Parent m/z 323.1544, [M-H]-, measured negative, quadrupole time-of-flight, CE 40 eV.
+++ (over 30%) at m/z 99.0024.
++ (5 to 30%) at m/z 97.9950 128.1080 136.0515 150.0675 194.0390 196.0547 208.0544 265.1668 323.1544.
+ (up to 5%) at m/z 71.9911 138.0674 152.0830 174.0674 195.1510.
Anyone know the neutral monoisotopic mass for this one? 324.1620
Which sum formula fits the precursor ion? C15H23N4O2S-
Major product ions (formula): 208.0544 C9H10N3OS-; 194.0390 C8H8N3OS-; 99.0024 C3H3N2S-
How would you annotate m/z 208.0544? C9H10N3OS-
What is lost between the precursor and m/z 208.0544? C6H13NO
Anyone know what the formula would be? C15H24N4O2S
Detected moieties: amide; tertiary amine; pyrrolidine; thiazole
Putative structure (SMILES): CCC(C)(C)NC(=O)CN1CCCC1C(=O)Nc1nccs1
